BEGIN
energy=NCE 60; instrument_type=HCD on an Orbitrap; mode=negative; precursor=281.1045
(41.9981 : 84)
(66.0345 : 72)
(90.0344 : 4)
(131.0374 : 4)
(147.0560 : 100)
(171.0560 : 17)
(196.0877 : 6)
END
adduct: [M-H]-
precursor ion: C15H13N4O2-
fragments: 196.0877 C12H10N3-; 171.0560 C10H7N2O-; 147.0560 C8H7N2O-; 66.0345 C4H4N-; 41.9981 CNO-
diagnostic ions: 41.9981 = cyanate
formula: C15H14N4O2
rdbe: 11
class: Organoheterocyclic compounds > Indoles and derivatives > Indolines
smiles: CC(=C1C(=O)Nc2ccc(NC(N)=O)cc21)c1ccc[nH]1
